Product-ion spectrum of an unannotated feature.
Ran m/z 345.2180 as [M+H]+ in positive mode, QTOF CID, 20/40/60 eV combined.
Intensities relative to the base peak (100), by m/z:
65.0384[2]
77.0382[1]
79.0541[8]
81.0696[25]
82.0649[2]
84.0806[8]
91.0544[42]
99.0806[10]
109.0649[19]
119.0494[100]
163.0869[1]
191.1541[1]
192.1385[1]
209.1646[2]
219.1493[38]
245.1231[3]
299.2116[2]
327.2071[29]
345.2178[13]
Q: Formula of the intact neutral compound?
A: C20H28N2O3
Q: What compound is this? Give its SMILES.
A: Cc1ccccc1C(=O)NC1CCN(C(=O)C2(O)CCCCC2)CC1
